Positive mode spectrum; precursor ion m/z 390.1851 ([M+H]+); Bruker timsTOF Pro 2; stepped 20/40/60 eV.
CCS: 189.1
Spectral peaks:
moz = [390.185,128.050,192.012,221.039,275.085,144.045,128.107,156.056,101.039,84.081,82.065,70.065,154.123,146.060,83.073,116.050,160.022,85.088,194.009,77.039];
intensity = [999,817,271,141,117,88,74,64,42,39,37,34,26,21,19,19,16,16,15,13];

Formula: C20H27N3O3S
Smiles: CC1CN(CC2CCCN2S(=O)(=O)c2cccc3cnccc23)CC(C)O1
Name: 5-({2-[(2,6-dimethylmorpholin-4-yl)methyl]pyrrolidin-1-yl}sulfonyl)isoquinoline
